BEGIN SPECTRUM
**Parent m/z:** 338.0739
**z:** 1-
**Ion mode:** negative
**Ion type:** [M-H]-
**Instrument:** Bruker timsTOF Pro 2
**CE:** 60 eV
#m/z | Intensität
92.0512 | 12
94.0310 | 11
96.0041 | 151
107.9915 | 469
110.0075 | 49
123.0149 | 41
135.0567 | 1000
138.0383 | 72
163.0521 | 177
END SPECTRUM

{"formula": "C15H18ClN3O2S", "smiles": "CCN(Cc1ccc(Cl)s1)C(=O)Cc1c(C)nc(C)[nH]c1=O"}
